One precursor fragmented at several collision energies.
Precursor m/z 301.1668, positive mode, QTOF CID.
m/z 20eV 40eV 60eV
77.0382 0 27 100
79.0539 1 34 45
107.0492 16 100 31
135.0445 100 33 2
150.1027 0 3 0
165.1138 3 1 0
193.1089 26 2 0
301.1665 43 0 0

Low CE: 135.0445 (C8H7O2+) most intense. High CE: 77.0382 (C6H5+) most intense.
{"adduct": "[M+H]+", "fragments": "193.1089 C9H13N4O+, 135.0445 C8H7O2+, 107.0492 C7H7O+, 79.0539 C6H7+, 77.0382 C6H5+", "formula": "C16H20N4O2", "smiles": "Cc1nc(C2CCCCN2C(=O)c2ccoc2C2CC2)n[nH]1", "name": "1-(2-cyclopropylfuran-3-carbonyl)-2-(5-methyl-1H-1,2,4-triazol-3-yl)piperidine"}
